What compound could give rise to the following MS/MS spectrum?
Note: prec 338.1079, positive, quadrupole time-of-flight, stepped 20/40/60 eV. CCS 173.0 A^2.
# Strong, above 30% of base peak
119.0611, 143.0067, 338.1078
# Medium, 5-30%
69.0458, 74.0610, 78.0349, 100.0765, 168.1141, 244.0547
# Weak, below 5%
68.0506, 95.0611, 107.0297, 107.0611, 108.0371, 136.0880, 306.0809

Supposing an [M+H]+ ion, M works out to 338.1079 - 1.0073 = 337.1006 Da.
Accurate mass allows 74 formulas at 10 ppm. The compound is C16H17ClFN3O2 (+3.8 ppm, 9 rings plus double bonds).
Key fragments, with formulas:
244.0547 C11H12ClFNO2+, loss of C5H6N2
143.0067 C7H5ClF+, loss of C9H13N3O2
100.0765 C5H10NO+, loss of C11H8ClFN2O
74.0610 C3H8NO+, loss of C13H10ClFN2O
69.0458 C3H5N2+, loss of C13H13ClFNO2
So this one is 2-(2-chloro-6-fluorophenyl)-1-[(2S,4R)-2-(1H-imidazol-2-yl)-4-methoxypyrrolidin-1-yl]ethan-1-one, C16H17ClFN3O2, with SMILES COC1CC(c2ncc[nH]2)N(C(=O)Cc2c(F)cccc2Cl)C1.
A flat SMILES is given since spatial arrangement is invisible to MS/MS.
